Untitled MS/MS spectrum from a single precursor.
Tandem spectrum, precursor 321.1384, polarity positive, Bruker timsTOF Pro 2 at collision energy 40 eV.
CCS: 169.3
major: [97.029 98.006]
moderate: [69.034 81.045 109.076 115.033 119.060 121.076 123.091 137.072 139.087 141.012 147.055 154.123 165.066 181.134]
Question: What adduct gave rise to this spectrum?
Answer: [M+H]+
Question: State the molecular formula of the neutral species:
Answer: C15H20N4O2S
Question: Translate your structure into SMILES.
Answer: CC(C)n1cc(C2OCCC2C(=O)NCc2nccs2)cn1
Question: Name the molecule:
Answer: (2S,3S)-2-[1-(propan-2-yl)-1H-pyrazol-4-yl]-N-[(1,3-thiazol-2-yl)methyl]oxolane-3-carboxamide
